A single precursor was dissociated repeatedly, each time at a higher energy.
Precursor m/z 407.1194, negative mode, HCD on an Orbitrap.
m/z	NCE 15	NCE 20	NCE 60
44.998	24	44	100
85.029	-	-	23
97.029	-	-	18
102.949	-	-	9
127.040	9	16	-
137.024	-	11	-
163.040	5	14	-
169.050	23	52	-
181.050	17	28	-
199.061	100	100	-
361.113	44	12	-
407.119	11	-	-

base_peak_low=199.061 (C9H11O5-); base_peak_high=44.998 (CHO2-)
Q: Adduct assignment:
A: [M+HCOO]-
Q: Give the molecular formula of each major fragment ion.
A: 361.113 C15H21O10-, 199.061 C9H11O5-, 181.050 C9H9O4-, 169.050 C8H9O4-, 163.040 C9H7O3-, 137.024 C7H5O3-, 127.040 C6H7O3-, 97.029 C5H5O2-
Q: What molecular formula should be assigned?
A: C15H22O10
Q: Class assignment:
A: Carbohydrates and carbohydrate conjugates
Q: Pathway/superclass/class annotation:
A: Terpenoids > Monoterpenoids
Q: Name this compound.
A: Catalpol
Q: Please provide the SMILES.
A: OCC1OC(OC2OC=CC3C(O)C4OC4(CO)C23)C(O)C(O)C1O
Q: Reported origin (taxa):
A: Rehmannia glutinosa, Argylia radiata, Veronica austriaca and others
